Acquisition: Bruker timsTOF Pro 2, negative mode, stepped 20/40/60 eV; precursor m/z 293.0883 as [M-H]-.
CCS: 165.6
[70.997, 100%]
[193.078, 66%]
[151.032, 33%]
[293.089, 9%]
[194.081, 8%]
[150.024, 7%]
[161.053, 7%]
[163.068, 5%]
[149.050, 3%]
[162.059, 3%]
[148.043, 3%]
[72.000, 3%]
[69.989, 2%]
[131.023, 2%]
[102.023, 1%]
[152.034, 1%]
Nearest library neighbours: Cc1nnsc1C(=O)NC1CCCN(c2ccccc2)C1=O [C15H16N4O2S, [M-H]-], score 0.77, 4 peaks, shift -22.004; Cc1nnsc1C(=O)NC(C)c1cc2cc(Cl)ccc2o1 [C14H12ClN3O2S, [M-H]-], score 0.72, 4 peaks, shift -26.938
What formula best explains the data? C13H15FN4OS
Precursor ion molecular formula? C13H14FN4OS-
Proposed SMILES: Cc1nnsc1C(=O)Nc1ccc(F)cc1NC(C)C
